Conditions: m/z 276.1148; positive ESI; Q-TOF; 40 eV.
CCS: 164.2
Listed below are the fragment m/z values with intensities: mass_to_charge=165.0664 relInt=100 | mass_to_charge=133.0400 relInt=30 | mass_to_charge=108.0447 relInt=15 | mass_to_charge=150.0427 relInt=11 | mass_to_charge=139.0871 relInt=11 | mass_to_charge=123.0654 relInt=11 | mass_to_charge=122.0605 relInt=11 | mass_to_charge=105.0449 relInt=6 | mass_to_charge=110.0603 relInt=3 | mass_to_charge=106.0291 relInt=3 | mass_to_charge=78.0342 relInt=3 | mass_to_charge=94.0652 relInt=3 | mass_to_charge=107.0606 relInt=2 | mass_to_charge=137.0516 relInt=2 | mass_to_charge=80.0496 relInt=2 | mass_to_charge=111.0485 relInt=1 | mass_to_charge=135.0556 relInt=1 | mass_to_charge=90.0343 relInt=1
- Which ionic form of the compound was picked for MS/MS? [M+H]+
- Neutral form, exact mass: 275.1070
- Formula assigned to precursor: C14H15FN3O2+
- Assign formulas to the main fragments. 165.0664 C8H9N2O2+; 150.0427 C7H6N2O2+; 139.0871 C7H11N2O+; 133.0400 C7H5N2O+; 122.0605 C7H8NO+; 110.0603 C6H8NO+; 108.0447 C6H6NO+; 105.0449 C6H5N2+
- Fragment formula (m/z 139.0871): C7H11N2O+
- what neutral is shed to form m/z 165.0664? C6H6FN
- MolecularFormula: C14H14FN3O2
- What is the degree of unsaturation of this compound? 9
- What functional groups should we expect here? methoxy, urea, benzene ring, pyridine, aryl fluoride
- Candidate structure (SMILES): COc1ccc(CNC(=O)Nc2ccccc2F)cn1
